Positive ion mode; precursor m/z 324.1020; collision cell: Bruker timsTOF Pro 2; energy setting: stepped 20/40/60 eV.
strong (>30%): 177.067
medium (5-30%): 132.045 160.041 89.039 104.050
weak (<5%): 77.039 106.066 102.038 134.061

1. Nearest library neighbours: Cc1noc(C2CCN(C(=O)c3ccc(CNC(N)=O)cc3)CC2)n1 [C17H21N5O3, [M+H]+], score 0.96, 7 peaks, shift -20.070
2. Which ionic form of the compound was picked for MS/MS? [M+H]+
3. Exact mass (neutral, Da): 323.0940
4. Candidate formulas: C14H17N3O4S (+2.3 ppm), C11H15F2N3O6 (+5.7 ppm), C20H12F3N (+7.9 ppm); 65 CHNOPSFCl formulas within 10 ppm
5. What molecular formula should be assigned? C14H17N3O4S
6. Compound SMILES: NC(=O)NCc1ccc(C(=O)NC2(C(=O)O)CCSC2)cc1
